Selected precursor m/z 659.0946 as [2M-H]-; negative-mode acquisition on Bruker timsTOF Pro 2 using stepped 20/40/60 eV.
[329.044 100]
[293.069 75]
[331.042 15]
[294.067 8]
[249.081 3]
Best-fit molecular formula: C15H11ClN4O3
Report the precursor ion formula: C30H21Cl2N8O6-
Ring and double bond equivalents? 12
